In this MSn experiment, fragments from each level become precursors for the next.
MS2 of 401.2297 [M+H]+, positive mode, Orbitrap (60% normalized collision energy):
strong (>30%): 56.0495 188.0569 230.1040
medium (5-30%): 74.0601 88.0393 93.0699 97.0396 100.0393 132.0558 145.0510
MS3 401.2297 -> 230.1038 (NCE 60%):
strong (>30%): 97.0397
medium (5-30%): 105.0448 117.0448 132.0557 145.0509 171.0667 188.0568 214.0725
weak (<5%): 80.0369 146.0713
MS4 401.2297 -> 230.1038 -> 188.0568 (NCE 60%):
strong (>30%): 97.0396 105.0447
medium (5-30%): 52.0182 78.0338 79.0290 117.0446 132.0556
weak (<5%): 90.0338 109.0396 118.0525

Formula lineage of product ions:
C20H29N6O3+ -(C9H17NO2)-> C11H12N5O+ -(C3H6)-> C8H6N5O+
Formula	C20H28N6O3
Smiles	CC(C)c1cc(NC(=O)N2CCOC3(CCOCC3)CC2)n(-c2ncccn2)n1
